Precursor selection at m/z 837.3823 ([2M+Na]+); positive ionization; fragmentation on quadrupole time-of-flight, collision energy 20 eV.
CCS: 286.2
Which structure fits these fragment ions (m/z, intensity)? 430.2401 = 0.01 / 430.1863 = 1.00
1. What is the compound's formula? C22H25N5O3
